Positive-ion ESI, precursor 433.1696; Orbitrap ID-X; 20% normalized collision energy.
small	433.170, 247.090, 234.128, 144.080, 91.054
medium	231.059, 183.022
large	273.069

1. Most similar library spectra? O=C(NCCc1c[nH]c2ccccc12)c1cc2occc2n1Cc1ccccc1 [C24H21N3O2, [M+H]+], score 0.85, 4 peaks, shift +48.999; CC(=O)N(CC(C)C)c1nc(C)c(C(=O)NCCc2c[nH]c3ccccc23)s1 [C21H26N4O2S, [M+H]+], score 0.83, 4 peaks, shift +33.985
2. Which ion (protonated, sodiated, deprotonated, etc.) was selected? [M+H]+
3. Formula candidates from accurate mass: C16H26ClFN8OS (+0.1 ppm), C18H23F3N4O5 (+0.6 ppm), C24H24N4O2S (+0.8 ppm), C14H30FN4O6PS (+3.6 ppm), C20H32O6S2 (-4.0 ppm); 99 CHNOPSFCl formulas within 5 ppm
4. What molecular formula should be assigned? C24H24N4O2S
5. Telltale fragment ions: 91.054 = benzyl/tropylium
6. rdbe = 15
7. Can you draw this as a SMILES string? CC(=O)N(Cc1ccccc1)c1nc(C)c(C(=O)NCCc2c[nH]c3ccccc23)s1
